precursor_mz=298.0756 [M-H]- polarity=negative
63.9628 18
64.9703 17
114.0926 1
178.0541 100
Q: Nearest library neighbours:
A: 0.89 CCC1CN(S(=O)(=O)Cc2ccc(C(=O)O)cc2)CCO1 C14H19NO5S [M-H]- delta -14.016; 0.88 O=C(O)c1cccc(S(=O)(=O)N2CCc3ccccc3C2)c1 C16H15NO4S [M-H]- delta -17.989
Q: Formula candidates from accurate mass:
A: C13H17NO5S (+0.4 ppm), C14H10FN5O2 (+3.4 ppm), C17H17NS2 (+8.8 ppm), C9H19ClN3O4P (+9.0 ppm); 38 CHNOPSFCl formulas within 10 ppm
Q: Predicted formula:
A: C13H17NO5S
Q: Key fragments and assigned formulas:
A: 178.0541 C6H12NO3S-, 64.9703 HO2S-, 63.9628 O2S-
Q: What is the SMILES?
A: CCC1CN(S(=O)(=O)c2cccc(C(=O)O)c2)CCO1
Q: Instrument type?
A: Bruker timsTOF Pro 2
Q: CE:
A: 40 eV
Q: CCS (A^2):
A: 170.3
